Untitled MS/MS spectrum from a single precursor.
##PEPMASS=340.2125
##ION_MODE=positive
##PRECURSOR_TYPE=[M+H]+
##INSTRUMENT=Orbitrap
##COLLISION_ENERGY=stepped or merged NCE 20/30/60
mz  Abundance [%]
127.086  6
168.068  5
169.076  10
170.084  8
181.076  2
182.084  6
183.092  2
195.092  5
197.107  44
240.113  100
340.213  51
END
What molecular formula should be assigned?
C19H25N5O
Annotated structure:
CN1CCN(C(=O)N2CCC(c3ccc4cccnc4n3)CC2)CC1
